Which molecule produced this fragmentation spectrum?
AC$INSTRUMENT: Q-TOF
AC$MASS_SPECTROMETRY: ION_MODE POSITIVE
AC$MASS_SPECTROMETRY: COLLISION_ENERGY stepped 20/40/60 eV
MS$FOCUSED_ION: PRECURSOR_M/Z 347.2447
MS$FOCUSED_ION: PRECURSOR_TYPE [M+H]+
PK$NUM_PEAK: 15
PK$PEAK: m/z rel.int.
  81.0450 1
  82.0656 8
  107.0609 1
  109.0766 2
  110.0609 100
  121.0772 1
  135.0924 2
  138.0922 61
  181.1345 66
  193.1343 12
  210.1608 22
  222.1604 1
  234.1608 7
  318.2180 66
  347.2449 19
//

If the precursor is [M+H]+, then M = 347.2447 - 1.0073 = 346.2374 Da.
At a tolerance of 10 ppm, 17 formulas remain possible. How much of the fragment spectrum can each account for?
C19H30N4O2 +1.6 ppm, 100%
C16H31FN4O3 -1.7 ppm, 74%
C12H27FN10O +6.0 ppm, 100%
C16H34N4O2S -8.2 ppm, 74%
Fragment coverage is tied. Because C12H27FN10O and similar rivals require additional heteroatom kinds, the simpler C19H30N4O2 is chosen (+1.6 ppm; RDBE 7).
Here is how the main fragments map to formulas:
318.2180 C18H28N3O2+, loss of CH3N
210.1608 C11H20N3O+, loss of C8H11NO
181.1345 C10H17N2O+, loss of C9H14N2O
138.0922 C8H12NO+, loss of C11H19N3O
110.0609 C6H8NO+, loss of C13H23N3O
Likely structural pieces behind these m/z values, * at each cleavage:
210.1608 *NCC1CCCOC1c1ccnn1CC
181.1345 *C1CCCOC1c1ccnn1CC
138.0922 *Cc1c(CC)noc1CC
Formula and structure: C19H30N4O2; CCc1noc(CC)c1CNCC1CCCOC1c1ccnn1CC
